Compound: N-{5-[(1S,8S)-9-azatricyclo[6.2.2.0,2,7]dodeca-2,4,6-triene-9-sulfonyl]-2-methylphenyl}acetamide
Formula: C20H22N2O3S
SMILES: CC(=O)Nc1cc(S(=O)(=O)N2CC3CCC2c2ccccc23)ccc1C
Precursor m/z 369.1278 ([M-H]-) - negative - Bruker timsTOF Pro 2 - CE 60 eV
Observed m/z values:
abundant, over 30% | 147.069 [C9H9NO-]
less abundant, 5 to 30% | 105.058 122.061 132.044 [C8H6NO-]
CCS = 205.8
